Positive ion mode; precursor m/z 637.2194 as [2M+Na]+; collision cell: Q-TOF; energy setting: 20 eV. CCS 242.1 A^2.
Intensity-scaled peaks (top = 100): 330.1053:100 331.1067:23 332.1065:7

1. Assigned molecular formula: C15H18FN3OS
2. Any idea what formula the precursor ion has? C30H36F2N6NaO2S2+
3. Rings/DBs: 8
